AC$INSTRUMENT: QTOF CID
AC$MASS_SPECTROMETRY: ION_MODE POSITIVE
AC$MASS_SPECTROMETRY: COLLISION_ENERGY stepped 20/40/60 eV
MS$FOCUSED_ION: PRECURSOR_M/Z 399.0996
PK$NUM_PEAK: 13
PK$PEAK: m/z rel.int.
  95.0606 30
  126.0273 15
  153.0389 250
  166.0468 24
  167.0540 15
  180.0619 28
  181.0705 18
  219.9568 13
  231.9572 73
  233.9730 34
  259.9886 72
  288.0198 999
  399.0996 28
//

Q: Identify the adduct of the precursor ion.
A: [M+H]+
Q: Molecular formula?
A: C17H21BrF2N4
Q: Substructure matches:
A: secondary amine; aniline nitrogen; benzene ring; piperidine; pyrazole; aryl fluoride; aryl bromide
Q: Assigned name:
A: {[6-bromo-3,4-difluoro-2-(piperidin-1-yl)phenyl]methyl}[(1-methyl-1H-pyrazol-5-yl)methyl]amine
Q: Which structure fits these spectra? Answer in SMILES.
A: Cn1nccc1CNCc1c(Br)cc(F)c(F)c1N1CCCCC1
